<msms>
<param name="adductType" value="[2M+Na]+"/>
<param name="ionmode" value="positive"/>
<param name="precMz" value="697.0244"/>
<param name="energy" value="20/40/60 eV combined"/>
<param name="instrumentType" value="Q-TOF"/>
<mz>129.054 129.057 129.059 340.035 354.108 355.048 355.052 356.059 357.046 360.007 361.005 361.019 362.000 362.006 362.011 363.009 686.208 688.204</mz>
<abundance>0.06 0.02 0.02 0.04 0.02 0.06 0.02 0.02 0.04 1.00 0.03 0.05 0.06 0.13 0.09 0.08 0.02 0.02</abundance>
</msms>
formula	C12H13ClFNO5S
smiles	C1COCC1(CC(=O)O)NS(=O)(=O)c1cc(F)ccc1Cl
